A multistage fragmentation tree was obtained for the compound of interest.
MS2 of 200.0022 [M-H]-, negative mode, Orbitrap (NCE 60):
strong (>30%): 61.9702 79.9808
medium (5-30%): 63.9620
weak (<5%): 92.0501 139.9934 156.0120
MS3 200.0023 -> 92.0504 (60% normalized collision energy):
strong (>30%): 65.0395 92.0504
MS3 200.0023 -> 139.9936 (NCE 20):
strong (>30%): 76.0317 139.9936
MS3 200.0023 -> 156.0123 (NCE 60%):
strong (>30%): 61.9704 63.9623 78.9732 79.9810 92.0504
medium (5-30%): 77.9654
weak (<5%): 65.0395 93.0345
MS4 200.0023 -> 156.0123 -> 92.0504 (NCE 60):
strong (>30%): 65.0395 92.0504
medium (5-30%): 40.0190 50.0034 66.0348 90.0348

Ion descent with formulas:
C7H6NO4S- -(CH2NO2)-> C6H4O2S-
C7H6NO4S- -(CO2)-> C6H6NO2S-
Q: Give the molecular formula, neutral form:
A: C7H7NO4S
Q: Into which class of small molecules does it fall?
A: Benzene and substituted derivatives / Benzenesulfonamides
Q: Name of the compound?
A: 4-Sulfamoylbenzoic acid
Q: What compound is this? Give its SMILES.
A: NS(=O)(=O)c1ccc(C(=O)O)cc1
